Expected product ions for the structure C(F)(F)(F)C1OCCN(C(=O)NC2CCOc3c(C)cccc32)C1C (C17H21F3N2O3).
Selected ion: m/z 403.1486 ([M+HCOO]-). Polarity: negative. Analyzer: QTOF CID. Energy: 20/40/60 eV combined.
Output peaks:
mass/charge|Intensity
98.0598|100
128.0417|3
132.0455|63
168.0619|61
CCS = 280.5
